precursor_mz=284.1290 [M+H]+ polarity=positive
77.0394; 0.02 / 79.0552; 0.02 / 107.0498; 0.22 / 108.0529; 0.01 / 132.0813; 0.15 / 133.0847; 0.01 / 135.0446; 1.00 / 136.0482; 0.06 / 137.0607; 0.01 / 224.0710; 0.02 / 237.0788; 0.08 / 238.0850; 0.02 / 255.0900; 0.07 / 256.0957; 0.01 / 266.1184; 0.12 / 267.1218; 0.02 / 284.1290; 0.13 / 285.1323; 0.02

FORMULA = C17H17NO3
SMILES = O=C(c1ccoc1C1CC1)N1c2ccccc2CC1CO
INSTRUMENT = Bruker timsTOF Pro 2
COLLISION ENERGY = 20 eV
CCS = 165.1
